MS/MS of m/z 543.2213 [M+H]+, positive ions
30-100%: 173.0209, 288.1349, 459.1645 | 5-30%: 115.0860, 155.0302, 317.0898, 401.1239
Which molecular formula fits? C28H29F3N4O4
Major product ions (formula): 459.1645 C23H22F3N4O3+, 173.0209 C8H4F3O+, 155.0302 C8H5F2O+
What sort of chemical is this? Organoheterocyclic compounds > Pyridines and derivatives > Bipyridines and oligopyridines
Structure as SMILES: c1ccc(C(F)(F)F)cc1C(=O)Nc1cnc(C)c(-c2cnc(OC3CCOCC3)c(N3CCOCC3)c2)c1
MS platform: Orbitrap ID-X
Which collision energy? NCE 60%
